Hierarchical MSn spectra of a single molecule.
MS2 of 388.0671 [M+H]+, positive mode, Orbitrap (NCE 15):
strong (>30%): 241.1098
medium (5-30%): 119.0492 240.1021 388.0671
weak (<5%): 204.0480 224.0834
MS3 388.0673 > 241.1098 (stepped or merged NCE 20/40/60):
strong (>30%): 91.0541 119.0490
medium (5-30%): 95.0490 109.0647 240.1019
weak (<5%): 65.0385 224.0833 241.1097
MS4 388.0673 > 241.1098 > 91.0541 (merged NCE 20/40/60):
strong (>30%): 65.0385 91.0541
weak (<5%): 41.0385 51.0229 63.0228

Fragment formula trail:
C19H18NO4S2+ -(C4H3O2S2)-> C15H15NO2+ -(C8H8NO2)-> C7H7+
Q: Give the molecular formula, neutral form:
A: C19H17NO4S2
Q: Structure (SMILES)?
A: COc1ccc(N(C(=O)c2ccccc2C)S(=O)(=O)c2cccs2)cc1
Q: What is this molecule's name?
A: N-(4-methoxyphenyl)-N-(2-methylbenzoyl)-2-thiophenesulfonamide
